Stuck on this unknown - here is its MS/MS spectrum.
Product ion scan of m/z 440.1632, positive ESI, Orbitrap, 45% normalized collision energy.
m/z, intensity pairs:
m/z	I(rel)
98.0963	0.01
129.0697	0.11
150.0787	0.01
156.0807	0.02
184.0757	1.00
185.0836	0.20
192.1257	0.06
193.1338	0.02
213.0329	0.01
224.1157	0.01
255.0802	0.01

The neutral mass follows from [M+H]+ as 440.1632 - 1.0073 = 439.1559 Da.
Elemental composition C23H25N3O4S (-1.5 ppm, RDBE 13), picked from 100 formulas within 5 ppm.
Consistent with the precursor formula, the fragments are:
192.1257 C11H16N2O+, loss of C12H10NO3S
184.0757 C12H10NO+, loss of C11H16N2O3S
Possible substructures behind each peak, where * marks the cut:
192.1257 *c1cc2n(c1)CCCN(C(C)C)C2=O
184.0757 *Nc1ccc(Oc2ccccc2)cc1
It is 1-OXO-N-(4-PHENOXYPHENYL)-2-(PROPAN-2-YL)-1H,2H,3H,4H,5H-PYRROLO[1,2-A][1,4]DIAZEPINE-8-SULFONAMIDE, C23H25N3O4S; SMILES string CC(C)N1CCCn2cc(S(=O)(=O)Nc3ccc(Oc4ccccc4)cc3)cc2C1=O.
Caveat: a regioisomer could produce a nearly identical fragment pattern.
